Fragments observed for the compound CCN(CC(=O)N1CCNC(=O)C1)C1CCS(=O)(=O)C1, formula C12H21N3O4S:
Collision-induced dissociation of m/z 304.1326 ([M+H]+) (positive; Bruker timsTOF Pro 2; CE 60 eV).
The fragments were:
strong (>30%): 148.044 176.075
medium (5-30%): 84.082 119.017
weak (<5%): 82.066 99.055 110.096
Collision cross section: 171.1
